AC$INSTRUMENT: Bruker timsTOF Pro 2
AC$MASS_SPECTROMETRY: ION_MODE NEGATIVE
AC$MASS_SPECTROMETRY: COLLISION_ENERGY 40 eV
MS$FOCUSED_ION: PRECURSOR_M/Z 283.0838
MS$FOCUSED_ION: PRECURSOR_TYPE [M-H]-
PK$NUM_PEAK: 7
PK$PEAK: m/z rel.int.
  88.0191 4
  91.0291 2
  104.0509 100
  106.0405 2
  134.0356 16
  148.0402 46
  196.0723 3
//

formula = C14H12N4O3
groups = amide, benzene ring, pyrimidine
smiles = c1(C(=O)Nc2cnc(C)nc2)cccc2c1oc(=O)n2C
